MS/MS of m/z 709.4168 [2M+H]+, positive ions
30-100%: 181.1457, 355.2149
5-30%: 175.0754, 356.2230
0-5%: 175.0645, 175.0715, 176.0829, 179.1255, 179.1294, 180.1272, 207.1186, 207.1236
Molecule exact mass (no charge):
354.2056
What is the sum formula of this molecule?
C20H26N4O2
Label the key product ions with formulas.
181.1457 C9H17N4+; 176.0829 C9H10N3O+; 175.0754 C11H11O2+
Anyone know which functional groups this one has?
amide; methoxy; benzene ring; piperidine
Write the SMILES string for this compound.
CCc1nc(C2CCN(C(=O)C3CC3c3ccc(OC)cc3)CC2)n[nH]1
MS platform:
Bruker timsTOF Pro 2
Which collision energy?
40 eV
CCS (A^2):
272.8
